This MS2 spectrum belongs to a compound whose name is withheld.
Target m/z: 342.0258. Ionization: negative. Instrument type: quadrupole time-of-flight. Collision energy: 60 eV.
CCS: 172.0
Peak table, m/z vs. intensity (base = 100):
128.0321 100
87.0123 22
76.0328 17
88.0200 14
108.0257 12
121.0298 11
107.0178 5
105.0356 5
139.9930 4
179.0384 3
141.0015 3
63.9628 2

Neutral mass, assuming [M-H]-: 342.0258 + 1.0073 = 343.0331 Da.
Formula: C14H11F2NO5S, +1.4 ppm, RDBE 9 (one of 107 candidates at 10 ppm).
The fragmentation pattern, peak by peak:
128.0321 C6H4F2N-, loss of C8H6O5S
121.0298 C7H5O2-, loss of C7H5F2NO3S
108.0257 C6H3FN-, loss of C8H7FO5S
Suggested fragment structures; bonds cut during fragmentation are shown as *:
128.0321 *Nc1ccc(F)c(F)c1
121.0298 *c1ccc(*)c(C(=O)O)c1
Taken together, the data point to COc1ccc(S(=O)(=O)Nc2ccc(F)c(F)c2)cc1C(=O)O (C14H11F2NO5S).
